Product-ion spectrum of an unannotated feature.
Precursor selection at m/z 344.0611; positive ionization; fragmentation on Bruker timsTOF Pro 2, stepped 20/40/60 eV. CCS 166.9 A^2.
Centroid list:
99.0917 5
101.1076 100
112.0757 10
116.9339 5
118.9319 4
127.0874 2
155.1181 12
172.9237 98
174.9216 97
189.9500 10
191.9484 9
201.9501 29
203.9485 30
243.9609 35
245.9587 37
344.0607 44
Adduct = [M+H]+
Formula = C13H18BrN3O3
Smiles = N1(C(=O)CCNC(=O)c2ccc(Br)o2)CCN(C)CC1
